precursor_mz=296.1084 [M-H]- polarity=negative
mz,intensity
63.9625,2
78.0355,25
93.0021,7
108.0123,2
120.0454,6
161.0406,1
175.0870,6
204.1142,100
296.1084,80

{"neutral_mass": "297.1147", "candidate_formulas": "C18H16FNO2 (-2.8 ppm), C13H19N3O3S (+3.2 ppm), C12H22Cl2FN3 (-6.1 ppm), C15H20ClNO3 (+8.4 ppm), C13H22ClF2NS (+9.2 ppm); 31 CHNOPSFCl formulas within 10 ppm", "formula": "C13H19N3O3S", "fragments": "204.1142 C11H14N3O-, 175.0870 C10H11N2O-, 120.0454 C7H6NO-, 93.0021 C2H5O2S-, 78.0355 C5H4N-", "smiles": "O=S(=O)(CC)N1CCC(NC(=O)c2ccncc2)CC1", "instrument": "Bruker timsTOF Pro 2", "collision_energy": "stepped 20/40/60 eV", "ccs": "170.1"}
